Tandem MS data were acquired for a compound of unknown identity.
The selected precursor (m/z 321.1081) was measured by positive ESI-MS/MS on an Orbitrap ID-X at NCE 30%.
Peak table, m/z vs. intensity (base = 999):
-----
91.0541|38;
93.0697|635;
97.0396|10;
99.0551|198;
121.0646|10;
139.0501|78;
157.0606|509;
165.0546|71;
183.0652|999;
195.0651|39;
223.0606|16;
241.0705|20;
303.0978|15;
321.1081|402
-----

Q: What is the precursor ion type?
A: [M+H]+
Q: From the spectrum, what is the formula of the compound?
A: C15H16N2O6
Q: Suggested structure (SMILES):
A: Cc1cc(NC(=O)COC(=O)C2C3CC4OC(=O)C2C4C3)no1
Q: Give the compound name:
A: 2-[(5-methyl-1,2-oxazol-3-yl)amino]-2-oxoethyl 2-oxohexahydro-2H-3,5-methanocyclopenta[b]furan-7-carboxylate
